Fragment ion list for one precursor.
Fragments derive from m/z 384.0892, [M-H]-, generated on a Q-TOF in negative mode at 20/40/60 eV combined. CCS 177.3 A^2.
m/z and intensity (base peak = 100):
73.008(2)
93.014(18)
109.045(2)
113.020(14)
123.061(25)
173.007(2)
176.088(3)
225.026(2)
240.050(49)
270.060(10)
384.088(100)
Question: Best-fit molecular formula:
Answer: C18H18F3NO3S
Question: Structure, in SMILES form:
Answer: Cc1ccc(S(=O)(=O)NC2(c3ccc(F)cc3F)CCOCC2)cc1F
Question: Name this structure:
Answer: N-[4-(2,4-difluorophenyl)oxan-4-yl]-3-fluoro-4-methylbenzene-1-sulfonamide
